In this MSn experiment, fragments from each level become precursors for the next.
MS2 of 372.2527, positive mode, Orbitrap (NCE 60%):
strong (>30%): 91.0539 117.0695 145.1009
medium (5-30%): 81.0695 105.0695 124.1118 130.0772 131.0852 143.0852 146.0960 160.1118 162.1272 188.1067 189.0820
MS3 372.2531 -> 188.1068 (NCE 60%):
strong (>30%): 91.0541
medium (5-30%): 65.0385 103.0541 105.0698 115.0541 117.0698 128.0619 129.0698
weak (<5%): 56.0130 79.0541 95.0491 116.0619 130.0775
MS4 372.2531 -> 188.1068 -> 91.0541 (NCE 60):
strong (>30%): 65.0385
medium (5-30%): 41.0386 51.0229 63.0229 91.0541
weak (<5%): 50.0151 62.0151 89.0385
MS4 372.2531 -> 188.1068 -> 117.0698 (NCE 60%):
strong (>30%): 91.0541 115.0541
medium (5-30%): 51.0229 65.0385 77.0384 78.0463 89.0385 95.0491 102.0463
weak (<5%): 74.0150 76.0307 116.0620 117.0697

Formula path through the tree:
C23H34NO3+ -(C11H20O2)-> C12H14NO+ -(C5H7NO)-> C7H7+
C23H34NO3+ -(C11H20O2)-> C12H14NO+ -(C3H5NO)-> C9H9+
What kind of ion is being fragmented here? [M+H]+. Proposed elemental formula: C23H33NO3. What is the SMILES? O=C(C1CCC(OCC2CCCO2)CC1)N1CCC(c2ccccc2)CC1.
